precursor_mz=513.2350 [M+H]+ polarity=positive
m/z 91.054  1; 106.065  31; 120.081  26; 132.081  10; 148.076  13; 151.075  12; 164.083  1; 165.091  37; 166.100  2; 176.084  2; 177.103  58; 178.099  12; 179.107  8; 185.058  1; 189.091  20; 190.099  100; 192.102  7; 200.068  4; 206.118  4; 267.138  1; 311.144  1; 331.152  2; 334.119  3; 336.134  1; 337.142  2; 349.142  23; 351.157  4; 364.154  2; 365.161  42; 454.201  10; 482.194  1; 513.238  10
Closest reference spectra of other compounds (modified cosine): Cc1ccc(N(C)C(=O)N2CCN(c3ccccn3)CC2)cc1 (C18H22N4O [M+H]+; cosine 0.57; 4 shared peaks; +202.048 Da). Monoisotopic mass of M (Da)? 512.2287. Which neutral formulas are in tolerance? C19H29F5N8O3 (-1.1 ppm), C29H31F3N2O3 (-1.9 ppm), C18H35F2N8O3PS (+3.7 ppm), C38H28N2 (+4.8 ppm); 154 CHNOPSFCl formulas within 5 ppm. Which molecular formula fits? C29H31F3N2O3. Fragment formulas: 349.142 C20H20F3O2+, 190.099 C12H14O2+, 189.091 C12H13O2+, 177.103 C10H13N2O+, 165.091 C10H13O2+, 148.076 C9H10NO+, 120.081 C8H10N+, 106.065 C7H8N+. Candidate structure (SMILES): CNC(=O)C(c1ccccc1)N1CCc2cc(OC)c(OC)cc2C1CCc1ccc(C(F)(F)F)cc1. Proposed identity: Almorexant. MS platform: Orbitrap ID-X. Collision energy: NCE 30%.
